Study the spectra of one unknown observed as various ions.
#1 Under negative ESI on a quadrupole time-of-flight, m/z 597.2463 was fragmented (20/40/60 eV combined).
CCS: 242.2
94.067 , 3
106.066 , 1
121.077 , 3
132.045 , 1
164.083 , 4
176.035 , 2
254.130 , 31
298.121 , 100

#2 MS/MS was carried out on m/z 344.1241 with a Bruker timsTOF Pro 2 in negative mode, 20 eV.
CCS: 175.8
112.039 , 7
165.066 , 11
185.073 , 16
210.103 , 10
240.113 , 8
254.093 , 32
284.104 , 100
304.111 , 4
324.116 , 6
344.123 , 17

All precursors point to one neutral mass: 299.1268 from 597.2463 as [2M-H]-, 299.1259 from 344.1241 as [M+HCOO]-.
Molecular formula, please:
C16H17N3O3
Write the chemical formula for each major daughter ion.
from the [M+HCOO]- precursor, 284.104 C15H14N3O3-, 254.093 C14H12N3O2-, 240.113 C14H14N3O-, 210.103 C13H12N3-
Structure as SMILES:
Cc1ccc(NC(=O)c2c(C3CC3)cnn2C)cc1C(=O)O
